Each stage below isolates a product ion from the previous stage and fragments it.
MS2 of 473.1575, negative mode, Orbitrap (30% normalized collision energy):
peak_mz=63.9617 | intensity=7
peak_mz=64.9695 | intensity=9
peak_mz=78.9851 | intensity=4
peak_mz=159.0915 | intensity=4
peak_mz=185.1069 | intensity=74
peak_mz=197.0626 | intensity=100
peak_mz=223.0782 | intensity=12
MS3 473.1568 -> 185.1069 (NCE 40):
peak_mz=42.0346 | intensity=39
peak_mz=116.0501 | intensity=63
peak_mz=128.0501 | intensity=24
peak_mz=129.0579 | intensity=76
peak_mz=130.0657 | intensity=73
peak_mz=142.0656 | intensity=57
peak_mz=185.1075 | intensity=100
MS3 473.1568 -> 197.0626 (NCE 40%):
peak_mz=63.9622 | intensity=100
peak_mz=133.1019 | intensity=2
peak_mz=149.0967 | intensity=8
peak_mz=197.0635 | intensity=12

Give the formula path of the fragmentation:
C24H29N2O4S2- -(C12H16O4S2)-> C12H13N2-
C24H29N2O4S2- -(C14H16N2O2S)-> C10H13O2S-
Q: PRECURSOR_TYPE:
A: [M-H]-
Q: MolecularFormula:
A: C24H30N2O4S2
Q: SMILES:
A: c1cc(C(C)(C)C)ccc1S(=O)(=O)C1CS(=O)(=O)CC1NCCc1c[nH]c2ccccc12
